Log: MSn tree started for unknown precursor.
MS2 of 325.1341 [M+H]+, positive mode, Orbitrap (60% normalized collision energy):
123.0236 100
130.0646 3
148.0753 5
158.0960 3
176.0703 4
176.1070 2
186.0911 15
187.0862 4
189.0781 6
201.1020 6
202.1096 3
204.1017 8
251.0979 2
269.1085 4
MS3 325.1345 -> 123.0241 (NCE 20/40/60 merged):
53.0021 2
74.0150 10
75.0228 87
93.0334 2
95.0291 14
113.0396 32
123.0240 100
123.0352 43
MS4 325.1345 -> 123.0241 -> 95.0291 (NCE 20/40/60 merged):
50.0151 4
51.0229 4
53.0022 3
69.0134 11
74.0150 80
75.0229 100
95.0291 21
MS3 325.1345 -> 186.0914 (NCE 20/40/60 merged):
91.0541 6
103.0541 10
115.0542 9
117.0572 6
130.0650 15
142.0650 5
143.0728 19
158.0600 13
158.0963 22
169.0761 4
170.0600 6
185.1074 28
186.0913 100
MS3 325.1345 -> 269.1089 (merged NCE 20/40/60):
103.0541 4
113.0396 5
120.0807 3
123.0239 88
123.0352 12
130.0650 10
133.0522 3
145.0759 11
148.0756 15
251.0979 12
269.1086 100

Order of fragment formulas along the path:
C19H18FN2O2+ -(C12H14N2O)-> C7H4FO+ -(CO)-> C6H4F+
C19H18FN2O2+ -(C7H6FNO)-> C12H12NO+
C19H18FN2O2+ -(C3H4O)-> C16H14FN2O+
Empirical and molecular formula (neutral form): C19H17FN2O2
Assigned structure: CC1C(=O)N2CCCc3cc(NC(=O)c4ccccc4F)cc1c32
